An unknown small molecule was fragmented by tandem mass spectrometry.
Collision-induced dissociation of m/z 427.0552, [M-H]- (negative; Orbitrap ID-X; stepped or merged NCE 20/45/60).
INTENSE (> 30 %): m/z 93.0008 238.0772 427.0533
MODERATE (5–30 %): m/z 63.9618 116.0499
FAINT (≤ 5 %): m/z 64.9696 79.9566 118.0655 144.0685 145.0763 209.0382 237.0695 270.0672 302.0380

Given [M-H]-, one obtains M = 427.0552 + 1.0073 = 428.0625 Da.
Against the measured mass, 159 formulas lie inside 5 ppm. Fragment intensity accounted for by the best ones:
C16H17FN4O5S2 +0.1 ppm, 100%
C14H11F3N8O3S -0.5 ppm, 100%
C12H22ClN6O3PS2 +0.9 ppm, 100%
C16H14F6N2O3S -1.1 ppm, 100%
C18H21ClN2O4S2 -1.5 ppm, 99%
The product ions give C18H21ClN2O4S2 and C16H17FN4O5S2 the same support; formula: C18H21ClN2O4S2 (-1.5 ppm, RDBE 9).
Given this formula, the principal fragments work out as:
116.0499 C8H6N-, loss of C10H14ClNO4S2
93.0008 C2H5O2S-, loss of C16H15ClN2O2S
63.9618 O2S-, loss of C18H20ClN2O2S
Substructures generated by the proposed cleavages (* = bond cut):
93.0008 *S(=O)(=O)CC
Formula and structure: C18H21ClN2O4S2; O=S(=O)(Cc1ccc(Cl)cc1)Nc1ccc2c(c1)CN(S(=O)(=O)CC)CC2
